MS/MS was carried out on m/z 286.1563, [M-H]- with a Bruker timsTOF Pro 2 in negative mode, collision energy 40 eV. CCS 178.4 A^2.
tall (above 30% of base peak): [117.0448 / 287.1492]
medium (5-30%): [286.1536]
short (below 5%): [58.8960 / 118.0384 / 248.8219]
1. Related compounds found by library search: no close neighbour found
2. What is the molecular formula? C16H21N3O2
3. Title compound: (4-ethyl-1-{1H-pyrrolo[2,3-b]pyridine-6-carbonyl}piperidin-4-yl)methanol
4. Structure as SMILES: CCC1(CO)CCN(C(=O)c2ccc3cc[nH]c3n2)CC1
